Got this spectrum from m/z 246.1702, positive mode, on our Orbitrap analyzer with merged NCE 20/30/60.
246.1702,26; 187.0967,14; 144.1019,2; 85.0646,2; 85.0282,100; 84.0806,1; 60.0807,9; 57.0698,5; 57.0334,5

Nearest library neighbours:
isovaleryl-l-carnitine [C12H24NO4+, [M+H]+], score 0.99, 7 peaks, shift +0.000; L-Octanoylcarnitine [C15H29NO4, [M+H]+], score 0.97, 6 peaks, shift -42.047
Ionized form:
[M]+
Give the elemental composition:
C12H24NO4+
Precursor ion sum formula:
C12H24NO4+
What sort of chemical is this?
Lipids and lipid-like molecules > Fatty Acyls > Fatty acid esters
Best-matching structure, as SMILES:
CCCCC(=O)OC(CC(=O)O)C[N+](C)(C)C
Common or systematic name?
Valerylcarnitine
